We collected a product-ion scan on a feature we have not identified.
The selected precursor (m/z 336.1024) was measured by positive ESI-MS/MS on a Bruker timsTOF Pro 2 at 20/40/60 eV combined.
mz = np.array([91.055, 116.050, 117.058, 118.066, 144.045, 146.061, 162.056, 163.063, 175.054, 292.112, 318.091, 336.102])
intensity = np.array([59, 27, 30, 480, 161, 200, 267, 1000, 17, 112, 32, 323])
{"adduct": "[M+H]+", "formula": "C15H17N3O4S", "groups": "carboxylic acid; aniline nitrogen; sulfonamide; benzene ring; imidazole", "smiles": "c1cc(C(=O)O)cc2c1N(S(=O)(=O)c1c[nH]c(C(C)C)n1)CC2"}
